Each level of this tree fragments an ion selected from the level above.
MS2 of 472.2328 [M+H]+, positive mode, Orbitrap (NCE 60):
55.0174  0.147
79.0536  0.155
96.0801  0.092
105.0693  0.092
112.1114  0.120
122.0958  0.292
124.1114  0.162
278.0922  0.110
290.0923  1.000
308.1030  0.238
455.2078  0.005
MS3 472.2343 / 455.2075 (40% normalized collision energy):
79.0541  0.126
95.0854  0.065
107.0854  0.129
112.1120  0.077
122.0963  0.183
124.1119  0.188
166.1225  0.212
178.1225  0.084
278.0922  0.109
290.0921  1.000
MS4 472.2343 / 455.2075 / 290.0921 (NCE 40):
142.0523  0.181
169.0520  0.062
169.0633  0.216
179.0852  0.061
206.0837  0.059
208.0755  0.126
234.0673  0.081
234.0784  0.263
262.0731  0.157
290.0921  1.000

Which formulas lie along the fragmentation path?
C27H30N5O3+, minus H3N gives C27H27N4O3+, minus C10H15NO gives C17H12N3O2+
formula: C27H29N5O3
class: Benzenoids > Benzene and substituted derivatives > Diphenylethers
smiles: C=CC(=O)N1CCC(C2CCNc3c(C(N)=O)c(-c4ccc(Oc5ccccc5)cc4)nn32)CC1
name: Zanubrutinib
